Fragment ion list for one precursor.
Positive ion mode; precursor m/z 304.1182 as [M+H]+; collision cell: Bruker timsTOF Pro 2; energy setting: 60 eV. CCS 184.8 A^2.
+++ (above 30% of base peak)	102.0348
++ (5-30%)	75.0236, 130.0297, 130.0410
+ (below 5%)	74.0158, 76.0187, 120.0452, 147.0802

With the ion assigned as [M+H]+, the free molecule has mass 304.1182 - 1.0073 = 303.1109.
Accurate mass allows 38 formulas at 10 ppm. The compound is C17H13N5O (-3.6 ppm, 14 rings plus double bonds).
Consistent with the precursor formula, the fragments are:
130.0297 C8H4NO+, loss of C9H10N4
102.0348 C7H4N+, loss of C10H10N4O
75.0236 C6H3+, loss of C11H11N5O
Fragment-to-structure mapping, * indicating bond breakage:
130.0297 *C(=O)c1cccc(C#N)c1
102.0348 *c1cccc(C#N)c1
Identified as Cn1cnc(-c2cccc(NC(=O)c3cccc(C#N)c3)c2)n1 (molecular formula C17H13N5O).
